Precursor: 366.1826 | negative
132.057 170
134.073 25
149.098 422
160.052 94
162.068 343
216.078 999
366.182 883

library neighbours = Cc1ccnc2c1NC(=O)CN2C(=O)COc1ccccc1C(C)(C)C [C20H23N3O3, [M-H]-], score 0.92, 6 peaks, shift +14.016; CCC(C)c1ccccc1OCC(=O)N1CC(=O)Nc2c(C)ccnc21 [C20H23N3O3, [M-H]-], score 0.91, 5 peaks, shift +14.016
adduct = [M-H]-
candidate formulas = C21H25N3O3 (+0.8 ppm), C19H27F2N3S (+1.4 ppm), C17H29F3NO2P (+2.9 ppm), C11H26FN9O2S (-4.2 ppm), C11H26ClF4N7 (+6.7 ppm); 47 CHNOPSFCl formulas within 10 ppm
formula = C21H25N3O3
fragments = 216.078 C11H10N3O2-; 162.068 C8H8N3O-; 149.098 C10H13O-
smiles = Cc1ccc(C(C)C)c(OC(C)C(=O)N2CC(=O)Nc3c(C)ccnc32)c1
instrument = Bruker timsTOF Pro 2
collision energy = 20/40/60 eV combined
ccs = 191.9
